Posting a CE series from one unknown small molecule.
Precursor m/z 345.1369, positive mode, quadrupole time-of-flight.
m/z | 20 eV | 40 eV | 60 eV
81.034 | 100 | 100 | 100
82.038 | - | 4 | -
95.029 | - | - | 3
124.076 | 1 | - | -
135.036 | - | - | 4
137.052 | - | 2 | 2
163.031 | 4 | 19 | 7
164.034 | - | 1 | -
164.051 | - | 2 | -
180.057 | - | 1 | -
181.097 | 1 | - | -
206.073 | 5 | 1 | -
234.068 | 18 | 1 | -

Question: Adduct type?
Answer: [M+H]+
Question: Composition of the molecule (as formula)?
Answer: C17H17FN4O3
Question: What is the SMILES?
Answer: CC(NC(=O)N(C)Cc1ccco1)c1nc(-c2ccc(F)cc2)no1
